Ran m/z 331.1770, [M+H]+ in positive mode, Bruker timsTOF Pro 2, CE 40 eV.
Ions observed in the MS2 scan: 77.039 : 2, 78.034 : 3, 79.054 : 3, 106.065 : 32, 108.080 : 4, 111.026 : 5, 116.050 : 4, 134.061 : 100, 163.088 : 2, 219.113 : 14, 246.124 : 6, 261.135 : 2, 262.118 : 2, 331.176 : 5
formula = C17H22N4O3
smiles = CCc1cnccc1C(=O)N1CCOC(c2noc(C(C)C)n2)C1
